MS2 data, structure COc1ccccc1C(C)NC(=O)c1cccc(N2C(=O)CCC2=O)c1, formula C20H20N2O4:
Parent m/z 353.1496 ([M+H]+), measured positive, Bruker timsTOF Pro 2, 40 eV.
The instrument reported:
Short: 77.0386 [C6H5+], 132.0444 [C8H6NO+], 174.0556 [C10H8NO2+], 176.0710 [C10H10NO2+]. Medium: 79.0540 [C6H7+], 103.0543 [C8H7+], 120.0561 [C8H8O+], 202.0506 [C11H8NO3+]. Tall: 105.0701 [C8H9+], 135.0809 [C9H11O+].
